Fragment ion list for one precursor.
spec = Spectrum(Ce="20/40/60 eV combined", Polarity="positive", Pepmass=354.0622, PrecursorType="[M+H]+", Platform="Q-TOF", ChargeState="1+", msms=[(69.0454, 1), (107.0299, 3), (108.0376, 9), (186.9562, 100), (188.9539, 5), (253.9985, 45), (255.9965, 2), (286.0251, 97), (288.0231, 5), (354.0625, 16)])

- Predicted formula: C15H17BrFN3O
- 2D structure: c1(F)cc(Br)cc(CN2CC(OC)CC2c2ncc[nH]2)c1
